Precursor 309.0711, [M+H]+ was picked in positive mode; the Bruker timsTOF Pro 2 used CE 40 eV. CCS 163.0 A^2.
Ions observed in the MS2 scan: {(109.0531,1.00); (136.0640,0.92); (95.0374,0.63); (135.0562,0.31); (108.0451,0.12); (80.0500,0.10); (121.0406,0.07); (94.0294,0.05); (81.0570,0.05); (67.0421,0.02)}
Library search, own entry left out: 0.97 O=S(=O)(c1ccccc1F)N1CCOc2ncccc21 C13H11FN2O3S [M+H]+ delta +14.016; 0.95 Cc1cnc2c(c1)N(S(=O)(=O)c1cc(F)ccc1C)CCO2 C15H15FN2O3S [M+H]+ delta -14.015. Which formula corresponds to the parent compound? C14H13FN2O3S. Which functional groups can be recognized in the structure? sulfonamide; benzene ring; pyridine; aryl fluoride. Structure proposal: Fc1ccc(C)c(S(=O)(=O)N2CCOc3ncccc32)c1.
